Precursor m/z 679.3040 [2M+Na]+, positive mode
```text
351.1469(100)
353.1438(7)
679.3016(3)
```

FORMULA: C14H24N4O3S
INSTRUMENT: Bruker timsTOF Pro 2
COLLISION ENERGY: 20 eV
CCS: 255.3
